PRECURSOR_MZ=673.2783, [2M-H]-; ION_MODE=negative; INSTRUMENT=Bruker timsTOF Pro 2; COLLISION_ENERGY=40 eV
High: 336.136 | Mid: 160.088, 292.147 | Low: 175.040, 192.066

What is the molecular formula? C19H19N3O3
Note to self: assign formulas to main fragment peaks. 336.136 C19H18N3O3-; 292.147 C18H18N3O-; 160.088 C9H10N3-
Structure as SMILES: O=C(CCc1ccc(C(=O)O)cc1)NCCc1nc2ccccc2[nH]1
